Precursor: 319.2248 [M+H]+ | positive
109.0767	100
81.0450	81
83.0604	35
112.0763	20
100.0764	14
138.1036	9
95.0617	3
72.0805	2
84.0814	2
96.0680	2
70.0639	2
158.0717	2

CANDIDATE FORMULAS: C16H26N6O (+2.2 ppm), C11H26F4N6 (+6.3 ppm), C15H30N2O5 (+6.4 ppm), C17H31FO4 (-9.8 ppm); 14 CHNOPSFCl formulas within 10 ppm
FORMULA: C16H26N6O
PRECURSOR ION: C16H27N6O+
FRAGMENTS: 109.0767 C6H9N2+; 83.0604 C4H7N2+; 81.0450 C4H5N2+
DIAGNOSTIC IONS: 100.0764 = methylene-morpholinium
RDBE: 7
GROUPS: secondary amine, tertiary amine, morpholine, imidazole, pyrazole
NAME: [(1-ethyl-1H-pyrazol-4-yl)methyl]({[(2S,3S)-4-methyl-3-(1-methyl-1H-imidazol-5-yl)morpholin-2-yl]methyl})amine
SMILES: Cn1cncc1C1C(CNCc2cnn(CC)c2)OCCN1C
INSTRUMENT: Bruker timsTOF Pro 2
COLLISION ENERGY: 60 eV
CCS: 169.8
